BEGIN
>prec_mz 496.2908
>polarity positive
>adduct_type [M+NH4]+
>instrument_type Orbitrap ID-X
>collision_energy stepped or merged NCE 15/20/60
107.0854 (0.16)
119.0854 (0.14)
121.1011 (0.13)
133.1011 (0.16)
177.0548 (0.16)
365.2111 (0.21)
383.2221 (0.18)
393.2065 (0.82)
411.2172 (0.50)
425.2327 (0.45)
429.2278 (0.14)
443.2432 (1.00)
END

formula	C26H38O8
smiles	C=C1CC2C(C)(CCC(=O)O)C(C(C)(C)O)CCC2(C)C2(C(=O)OC)C(=O)C(C)(O)C(=O)C12C
